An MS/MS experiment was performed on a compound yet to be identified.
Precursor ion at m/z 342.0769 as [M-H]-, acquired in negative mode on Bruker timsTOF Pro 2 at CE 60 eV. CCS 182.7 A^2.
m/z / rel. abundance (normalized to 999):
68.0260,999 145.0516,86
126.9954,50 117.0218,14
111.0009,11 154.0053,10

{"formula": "C16H14ClN5O2", "smiles": "COc1ccc(Cl)cc1CNC(=O)c1ccnc(-n2cncn2)c1"}
